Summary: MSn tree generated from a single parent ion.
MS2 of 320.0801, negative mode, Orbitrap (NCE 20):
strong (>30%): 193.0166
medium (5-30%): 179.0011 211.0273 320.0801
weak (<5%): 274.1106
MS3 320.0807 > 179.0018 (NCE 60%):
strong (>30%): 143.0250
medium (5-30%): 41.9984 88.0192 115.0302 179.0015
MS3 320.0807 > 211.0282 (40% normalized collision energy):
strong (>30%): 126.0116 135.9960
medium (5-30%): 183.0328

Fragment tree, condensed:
C15H15ClN3O3- -(C7H11NO2)-> C8H4ClN2O-
Ion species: [M-H]-
Which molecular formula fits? C15H16ClN3O3
Best-matching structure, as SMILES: O=C(Cn1cnc2cc(Cl)ccc2c1=O)NCC1CCCO1
